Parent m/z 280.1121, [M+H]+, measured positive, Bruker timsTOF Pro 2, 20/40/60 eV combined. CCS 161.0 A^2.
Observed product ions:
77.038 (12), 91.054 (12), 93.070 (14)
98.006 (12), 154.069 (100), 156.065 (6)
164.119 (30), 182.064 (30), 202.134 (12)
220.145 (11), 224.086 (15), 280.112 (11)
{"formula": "C13H17N3O2S", "groups": "thiazole", "smiles": "CCc1nc(Cn2c3c(sc2=O)CCCCC3)no1"}
